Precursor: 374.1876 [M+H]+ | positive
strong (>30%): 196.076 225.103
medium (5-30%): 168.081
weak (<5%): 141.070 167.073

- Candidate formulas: C11H26F2N7O3P (+0.1 ppm), C23H23N3O2 (+3.5 ppm), C18H21F2N7 (-6.2 ppm); 69 CHNOPSFCl formulas within 10 ppm
- Top-ranked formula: C23H23N3O2
- For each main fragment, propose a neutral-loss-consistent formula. 225.103 C14H13N2O+, 196.076 C13H10NO+, 168.081 C12H10N+
- What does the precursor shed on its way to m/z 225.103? C9H11NO
- Key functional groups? amide, benzene ring, pyridine
- Structure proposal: c1(C(=O)NCC(=O)Nc2ccccc2CC)ccc(-c2ccccc2)nc1C
- Instrument: Bruker timsTOF Pro 2
- Energy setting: 40 eV
- Collision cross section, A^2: 205.5
